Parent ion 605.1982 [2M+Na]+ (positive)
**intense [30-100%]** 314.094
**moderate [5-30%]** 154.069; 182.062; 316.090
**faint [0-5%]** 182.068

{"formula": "C14H17N3O2S", "smiles": "CC1CCc2c(sc(=O)n2Cc2noc(C3CC3)n2)C1", "name": "3-[(5-cyclopropyl-1,2,4-oxadiazol-3-yl)methyl]-6-methyl-2,3,4,5,6,7-hexahydro-1,3-benzothiazol-2-one", "instrument": "Bruker timsTOF Pro 2", "collision_energy": "60 eV", "ccs": "247.9"}
